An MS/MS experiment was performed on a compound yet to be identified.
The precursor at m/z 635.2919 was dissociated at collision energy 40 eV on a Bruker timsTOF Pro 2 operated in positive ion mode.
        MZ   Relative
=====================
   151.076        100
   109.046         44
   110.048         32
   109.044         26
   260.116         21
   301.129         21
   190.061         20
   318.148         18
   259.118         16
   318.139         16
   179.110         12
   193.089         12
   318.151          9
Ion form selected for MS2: [2M+H]+. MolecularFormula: C18H20FNO3. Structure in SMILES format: COc1ccc(CCC(=O)NCc2ccc(F)cc2)cc1OC.
